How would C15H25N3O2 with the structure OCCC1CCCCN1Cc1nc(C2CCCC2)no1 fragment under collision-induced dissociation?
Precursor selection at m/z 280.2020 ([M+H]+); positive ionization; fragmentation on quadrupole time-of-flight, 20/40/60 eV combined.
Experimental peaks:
peak	ProductMz	Height
1	98.097	1000
2	142.123	786
3	280.203	130
4	70.066	22
CCS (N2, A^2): 171.0
